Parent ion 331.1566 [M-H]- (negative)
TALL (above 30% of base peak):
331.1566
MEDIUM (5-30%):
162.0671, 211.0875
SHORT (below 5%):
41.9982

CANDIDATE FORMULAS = C20H20N4O (+0.5 ppm), C13H26F2O7 (-2.4 ppm), C12H24N6O3S (+2.5 ppm), C17H21FN4O2 (-2.9 ppm), C10H26F2N6S2 (+3.1 ppm); 21 CHNOPSFCl formulas within 5 ppm
FORMULA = C20H20N4O
PRECURSOR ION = C20H19N4O-
FRAGMENTS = 211.0875 C13H11N2O-, 162.0671 C8H8N3O-, 41.9982 CNO-
GROUPS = amide, benzene ring, pyridine, imidazole
SMILES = O=C(NC1CCc2nc[nH]c2C1)c1cc(C2CC2)nc2ccccc12
INSTRUMENT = Orbitrap ID-X
COLLISION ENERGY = NCE 20
